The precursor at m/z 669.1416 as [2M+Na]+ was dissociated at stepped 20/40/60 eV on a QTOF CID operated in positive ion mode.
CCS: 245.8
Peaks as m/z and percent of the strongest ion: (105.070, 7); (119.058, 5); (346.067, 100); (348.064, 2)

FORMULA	C14H17N3O2S2
FRAGMENTS	105.070 C8H9+
GROUPS	sulfone, benzene ring, pyrrolidine
SMILES	c1(S(=O)(=O)Cc2ccccc2C)nnc(N2CCCC2)s1
